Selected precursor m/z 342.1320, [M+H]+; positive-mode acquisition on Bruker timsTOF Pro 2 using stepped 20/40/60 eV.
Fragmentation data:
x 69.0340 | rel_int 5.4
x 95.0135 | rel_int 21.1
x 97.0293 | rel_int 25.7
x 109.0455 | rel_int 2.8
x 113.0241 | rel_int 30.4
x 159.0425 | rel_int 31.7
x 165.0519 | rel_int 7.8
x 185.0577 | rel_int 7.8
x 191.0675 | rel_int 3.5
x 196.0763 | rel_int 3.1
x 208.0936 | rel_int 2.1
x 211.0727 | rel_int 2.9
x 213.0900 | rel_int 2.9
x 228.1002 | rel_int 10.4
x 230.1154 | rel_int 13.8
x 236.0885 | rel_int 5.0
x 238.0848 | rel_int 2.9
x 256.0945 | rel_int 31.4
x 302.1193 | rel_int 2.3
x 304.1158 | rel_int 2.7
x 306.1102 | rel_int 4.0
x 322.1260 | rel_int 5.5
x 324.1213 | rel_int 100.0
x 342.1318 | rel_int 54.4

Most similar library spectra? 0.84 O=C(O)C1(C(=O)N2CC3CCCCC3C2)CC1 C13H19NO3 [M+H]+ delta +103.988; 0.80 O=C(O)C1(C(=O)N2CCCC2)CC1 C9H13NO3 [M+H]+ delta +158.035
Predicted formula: C17H18F3NO3
Composition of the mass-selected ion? C17H19F3NO3+
Major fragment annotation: 324.1213 C17H17F3NO2+; 322.1260 C17H18F2NO3+; 256.0945 C13H13F3NO+; 230.1154 C12H15F3N+; 228.1002 C12H13F3N+; 185.0577 C10H8F3+; 159.0425 C8H6F3+; 113.0241 C5H5O3+
Which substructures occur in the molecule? carboxylic acid; amide; benzene ring; piperidine; trifluoromethyl
Assigned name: 1-{3-[3-(trifluoromethyl)phenyl]piperidine-1-carbonyl}cyclopropane-1-carboxylic acid
Can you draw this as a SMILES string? O=C(O)C1(C(=O)N2CCCC(c3cccc(C(F)(F)F)c3)C2)CC1
